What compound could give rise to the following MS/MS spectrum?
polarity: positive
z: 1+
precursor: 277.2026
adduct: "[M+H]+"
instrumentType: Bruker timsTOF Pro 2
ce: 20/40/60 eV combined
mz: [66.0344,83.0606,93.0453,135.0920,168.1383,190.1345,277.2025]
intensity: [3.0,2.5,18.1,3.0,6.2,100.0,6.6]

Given [M+H]+, one obtains M = 277.2026 - 1.0073 = 276.1953 Da.
Filtering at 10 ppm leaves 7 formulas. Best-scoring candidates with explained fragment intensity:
C15H24N4O +1.1 ppm, 100%
C12H25FN4O2 -3.0 ppm, 98%
C13H29N2O2P -4.9 ppm, 82%
C14H29ClN2O -5.5 ppm, 75%
C8H21FN10 +6.7 ppm, 84%
Tied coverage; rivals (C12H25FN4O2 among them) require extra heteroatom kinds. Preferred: C15H24N4O, +1.1 ppm, RDBE 6.
Interpretation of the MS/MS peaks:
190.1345 C11H16N3+, loss of C4H9NO
168.1383 C10H18NO+, loss of C5H7N3
135.0920 C8H11N2+, loss of C7H14N2O
93.0453 C5H5N2+, loss of C10H20N2O
66.0344 C4H4N+, loss of C11H21N3O
Fragment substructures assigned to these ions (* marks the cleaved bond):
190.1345 *C1(NCc2cncnc2)CCCCC1
168.1383 *C1(C(=O)NCCC)CCCCC1
93.0453 *Cc1cncnc1
So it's CCCNC(=O)C1(NCc2cncnc2)CCCCC1, which fits C15H24N4O.
